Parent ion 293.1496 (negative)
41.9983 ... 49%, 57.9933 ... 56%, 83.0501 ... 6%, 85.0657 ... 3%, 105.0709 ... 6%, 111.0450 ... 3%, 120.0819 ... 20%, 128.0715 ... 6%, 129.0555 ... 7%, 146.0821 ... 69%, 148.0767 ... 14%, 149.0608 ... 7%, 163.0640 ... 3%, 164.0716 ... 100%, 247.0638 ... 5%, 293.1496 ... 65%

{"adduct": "[M-H]-", "formula": "C15H22N2O4", "diagnostic_ions": "41.9983 = cyanate", "class": "Benzoic acids and derivatives", "groups": "amide, benzene ring", "smiles": "Cc1cc(C)cc(C(=O)NOCCCCCC(=O)NO)c1", "instrument": "Orbitrap ID-X, MSn scans merged into one pseudo-MS2", "collision_energy": "NCE 20/30/40/60 merged"}
